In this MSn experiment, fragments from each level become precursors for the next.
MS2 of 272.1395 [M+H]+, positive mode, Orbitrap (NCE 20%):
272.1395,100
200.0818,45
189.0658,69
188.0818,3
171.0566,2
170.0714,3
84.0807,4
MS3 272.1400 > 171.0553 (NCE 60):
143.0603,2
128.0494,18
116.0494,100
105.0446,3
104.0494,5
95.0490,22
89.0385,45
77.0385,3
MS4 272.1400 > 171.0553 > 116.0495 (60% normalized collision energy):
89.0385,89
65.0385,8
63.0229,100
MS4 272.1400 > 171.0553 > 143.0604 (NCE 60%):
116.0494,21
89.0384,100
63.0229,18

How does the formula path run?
C15H18N3O2+ -(C5H11NO)-> C10H7N2O+ -(C2HNO)-> C8H6N+
C15H18N3O2+ -(C5H11NO)-> C10H7N2O+ -(CO)-> C9H7N2+
1. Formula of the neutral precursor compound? C15H17N3O2
2. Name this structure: N-[(3-methyloxetan-3-yl)methyl]-2-phenyl-1H-imidazole-4-carboxamide
3. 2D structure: c1cccc(-c2ncc(C(=O)NCC3(C)COC3)[nH]2)c1
